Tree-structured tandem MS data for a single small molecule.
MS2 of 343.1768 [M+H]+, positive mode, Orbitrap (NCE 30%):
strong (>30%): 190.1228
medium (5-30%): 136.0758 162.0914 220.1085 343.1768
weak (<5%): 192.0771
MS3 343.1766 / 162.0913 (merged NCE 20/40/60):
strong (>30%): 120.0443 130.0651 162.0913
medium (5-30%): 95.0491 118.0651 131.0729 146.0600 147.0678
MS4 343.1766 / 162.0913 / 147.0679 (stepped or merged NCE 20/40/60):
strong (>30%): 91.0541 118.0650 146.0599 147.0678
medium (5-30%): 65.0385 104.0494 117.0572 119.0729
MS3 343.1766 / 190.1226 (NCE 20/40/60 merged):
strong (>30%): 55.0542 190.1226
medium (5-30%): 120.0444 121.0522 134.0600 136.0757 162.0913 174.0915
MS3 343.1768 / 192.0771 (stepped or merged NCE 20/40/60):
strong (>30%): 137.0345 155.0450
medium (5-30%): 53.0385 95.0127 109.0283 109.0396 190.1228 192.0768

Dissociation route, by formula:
C18H23N4O3+, minus C8H11N3O2 gives C10H12NO+, minus CH3 gives C9H9NO+
C18H23N4O3+, minus C6H7N3O2 gives C12H16NO+
C18H23N4O3+, minus C9H13NO gives C9H10N3O2+
Which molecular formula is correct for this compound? C18H22N4O3. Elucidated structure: C1CC(NC(=O)c2ccc(=O)n(C)n2)CCN1c1ccccc1OC.
